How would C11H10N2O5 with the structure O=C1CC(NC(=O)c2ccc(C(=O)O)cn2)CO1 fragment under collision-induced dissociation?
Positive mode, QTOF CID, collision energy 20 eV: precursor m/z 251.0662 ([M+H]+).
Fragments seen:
85.0293 35 C4H5O2+
122.0245 27 C6H4NO2+
140.0359 3
149.0356 7 C7H5N2O2+
150.0194 74 C7H4NO3+
163.0506 4 C8H7N2O2+
167.0460 100 C7H7N2O3+
168.0300 7
191.0459 30 C9H7N2O3+
209.0559 18 C9H9N2O4+
251.0672 57 C11H11N2O5+
Collision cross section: 153.7
